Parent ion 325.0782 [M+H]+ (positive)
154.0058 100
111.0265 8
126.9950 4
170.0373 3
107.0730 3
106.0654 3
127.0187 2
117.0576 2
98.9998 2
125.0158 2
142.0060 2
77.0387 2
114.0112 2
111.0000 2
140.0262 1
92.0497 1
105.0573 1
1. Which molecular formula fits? C15H17ClN2O2S
2. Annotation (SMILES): c1ccsc1CCNC(=O)CNc1cc(Cl)ccc1OC
3. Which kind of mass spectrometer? Bruker timsTOF Pro 2
4. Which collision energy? 60 eV
5. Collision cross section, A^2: 175.6
